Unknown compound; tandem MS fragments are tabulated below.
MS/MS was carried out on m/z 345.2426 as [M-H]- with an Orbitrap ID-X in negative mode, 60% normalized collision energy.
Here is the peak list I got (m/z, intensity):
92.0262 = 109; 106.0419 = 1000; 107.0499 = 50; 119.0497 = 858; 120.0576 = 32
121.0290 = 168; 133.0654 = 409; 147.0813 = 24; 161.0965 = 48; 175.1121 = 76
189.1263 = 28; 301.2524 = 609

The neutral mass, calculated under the [M-H]- assumption, is 345.2426 + 1.0073 = 346.2499 Da.
5 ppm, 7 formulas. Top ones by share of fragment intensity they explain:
C16H35N4O2P +0.3 ppm, 36%
C15H31FN6O2 +1.8 ppm, 36%
C22H34O3 -2.7 ppm, 99%
Record: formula C22H34O3; mass accuracy -2.7 ppm; RDBE 6; chosen by fragment support.
Product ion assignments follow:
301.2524 C21H33O-, loss of carbon dioxide (CO2)
133.0654 C9H9O-, loss of C13H24O2
121.0290 C7H5O2-, loss of C15H28O
119.0497 C8H7O-, loss of C14H26O2
106.0419 C7H6O-, loss of C15H27O2
Likely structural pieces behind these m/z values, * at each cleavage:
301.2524 *c1c(O)cccc1CCCCCCCC=CCCCCCC
133.0654 *CCCc1cccc(O)c1*
119.0497 *CCc1cccc(O)c1*
106.0419 *Cc1cccc(O)c1*
Here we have Ginkgolic acid, C22H34O3, whose SMILES is CCCCCCC=CCCCCCCCc1cccc(O)c1C(=O)O.
Predicted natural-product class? Polyketides; Aromatic polyketides
